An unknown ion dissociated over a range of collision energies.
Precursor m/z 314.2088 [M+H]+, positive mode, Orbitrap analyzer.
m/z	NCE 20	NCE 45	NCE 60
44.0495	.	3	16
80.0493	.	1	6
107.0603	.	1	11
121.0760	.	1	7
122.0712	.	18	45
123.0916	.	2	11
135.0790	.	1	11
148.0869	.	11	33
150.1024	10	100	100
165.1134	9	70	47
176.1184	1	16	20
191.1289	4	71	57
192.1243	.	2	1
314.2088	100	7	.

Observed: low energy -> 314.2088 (C16H24N7+) base peak; high energy -> 150.1024 (C8H12N3+) base peak.
{"fragments": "191.1289 C10H15N4+; 176.1184 C10H14N3+; 165.1134 C8H13N4+; 150.1024 C8H12N3+; 148.0869 C8H10N3+; 135.0790 C7H9N3+; 122.0712 C6H8N3+; 107.0603 C6H7N2+", "formula": "C16H23N7", "name": "6-[4-(6-Ethylpyrimidin-4-yl)piperazin-1-yl]-N,N-dimethylpyridazin-3-amine", "smiles": "CCc1cc(N2CCN(c3ccc(N(C)C)nn3)CC2)ncn1"}
